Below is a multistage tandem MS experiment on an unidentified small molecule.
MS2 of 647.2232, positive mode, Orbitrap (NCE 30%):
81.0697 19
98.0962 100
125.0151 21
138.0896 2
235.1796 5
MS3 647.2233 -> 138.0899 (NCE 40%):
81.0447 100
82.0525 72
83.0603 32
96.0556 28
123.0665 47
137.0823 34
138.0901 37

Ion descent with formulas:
C30H40ClN6O4S2+ -(C24H30ClN2O4S2)-> C6H10N4+
{"adduct": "[M+H]+", "formula": "C30H39ClN6O4S2", "smiles": "CNc1nccc(CN(C2CCC(N)CC2)S(=O)(=O)c2ccc(S(=O)(=O)N(Cc3ccc(Cl)cc3)C3CCCC3)cc2)n1", "name": "Deltasonamide 2"}
